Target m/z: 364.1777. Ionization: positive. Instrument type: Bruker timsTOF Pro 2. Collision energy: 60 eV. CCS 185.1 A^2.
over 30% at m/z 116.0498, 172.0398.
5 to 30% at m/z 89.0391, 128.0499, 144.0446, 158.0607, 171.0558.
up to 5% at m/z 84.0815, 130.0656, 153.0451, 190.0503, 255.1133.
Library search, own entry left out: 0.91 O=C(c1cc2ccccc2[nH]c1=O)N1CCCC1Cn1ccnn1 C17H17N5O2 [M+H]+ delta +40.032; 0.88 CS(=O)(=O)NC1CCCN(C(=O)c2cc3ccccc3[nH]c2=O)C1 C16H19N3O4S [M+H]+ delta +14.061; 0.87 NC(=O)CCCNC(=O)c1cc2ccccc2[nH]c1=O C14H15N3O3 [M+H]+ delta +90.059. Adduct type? [M+H]+. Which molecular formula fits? C20H21N5O2. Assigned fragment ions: 255.1133 C15H15N2O2+, 172.0398 C10H6NO2+, 171.0558 C10H7N2O+, 153.0451 C10H5N2+, 144.0446 C9H6NO+, 128.0499 C9H6N+, 116.0498 C8H6N+, 84.0815 C5H10N+. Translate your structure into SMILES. O=C(c1cc2ccccc2[nH]c1=O)N1CCCC1Cn1cc(C2CC2)nn1.
